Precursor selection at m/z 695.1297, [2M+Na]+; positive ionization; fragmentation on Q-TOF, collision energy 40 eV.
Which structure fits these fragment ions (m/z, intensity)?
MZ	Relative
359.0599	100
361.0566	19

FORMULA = C16H17ClN2O2S
PRECURSOR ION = C32H34Cl2N4NaO4S2+
